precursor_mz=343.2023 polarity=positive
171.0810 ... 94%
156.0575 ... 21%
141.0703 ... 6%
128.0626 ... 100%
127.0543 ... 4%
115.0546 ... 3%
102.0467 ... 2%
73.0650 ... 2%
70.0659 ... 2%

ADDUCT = [M+H]+
CANDIDATE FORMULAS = C15H29F3N2OS (-0.7 ppm), C20H26N2O3 (+2.0 ppm), C17H30ClF3O (+3.8 ppm), C15H32FO5P (-6.2 ppm), C20H29ClF2 (+7.1 ppm); 40 CHNOPSFCl formulas within 10 ppm
FORMULA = C20H26N2O3
PRECURSOR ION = C20H27N2O3+
RDBE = 9
SMILES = COc1ccc2cc(CNC(=O)N(CCCCO)C3CC3)ccc2c1
NAME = 3-cyclopropyl-3-(4-hydroxybutyl)-1-[(6-methoxynaphthalen-2-yl)methyl]urea
INSTRUMENT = Bruker timsTOF Pro 2
COLLISION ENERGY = 60 eV
CCS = 188.9
